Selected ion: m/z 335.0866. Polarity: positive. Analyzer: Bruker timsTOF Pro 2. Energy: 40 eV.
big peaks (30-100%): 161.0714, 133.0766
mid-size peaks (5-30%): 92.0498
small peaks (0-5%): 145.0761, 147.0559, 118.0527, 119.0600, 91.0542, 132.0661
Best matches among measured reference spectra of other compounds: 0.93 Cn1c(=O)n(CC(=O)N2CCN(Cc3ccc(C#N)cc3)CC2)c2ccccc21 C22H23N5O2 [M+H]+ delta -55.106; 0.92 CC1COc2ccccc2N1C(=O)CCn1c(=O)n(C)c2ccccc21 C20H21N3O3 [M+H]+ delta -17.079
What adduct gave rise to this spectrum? [M+H]+
Mass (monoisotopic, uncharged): 334.0787
Give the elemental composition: C16H15FN2O3S
Lost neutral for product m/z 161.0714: C7H7FO2S
Structural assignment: Cc1cc(S(=O)(=O)N2CC(=O)N(C)c3ccccc32)ccc1F
